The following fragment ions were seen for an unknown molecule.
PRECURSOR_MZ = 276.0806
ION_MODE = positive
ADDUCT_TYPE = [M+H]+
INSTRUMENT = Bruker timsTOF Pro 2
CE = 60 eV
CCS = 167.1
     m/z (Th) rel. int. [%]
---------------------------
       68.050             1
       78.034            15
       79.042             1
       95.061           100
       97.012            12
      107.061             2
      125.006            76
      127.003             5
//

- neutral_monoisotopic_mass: 275.0728
- Parent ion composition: C13H14N3O2S+
- Loss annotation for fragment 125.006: C7H9N3O
- Neutral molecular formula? C13H13N3O2S
- IHD? 9
- Functional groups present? amide, pyridine, thiophene
- Any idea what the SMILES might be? Cc1ccc(C(=O)NCC(=O)Nc2ccncc2)s1
